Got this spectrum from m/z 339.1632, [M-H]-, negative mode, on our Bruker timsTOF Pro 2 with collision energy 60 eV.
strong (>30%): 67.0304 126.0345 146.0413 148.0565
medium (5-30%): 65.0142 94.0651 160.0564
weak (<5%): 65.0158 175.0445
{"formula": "C19H21FN4O", "groups": "amide, benzene ring, indole, piperidine, pyrazole, aryl fluoride", "smiles": "O=C(Cc1c[nH]c2cc(F)ccc12)N1CCCCC1Cn1cccn1"}
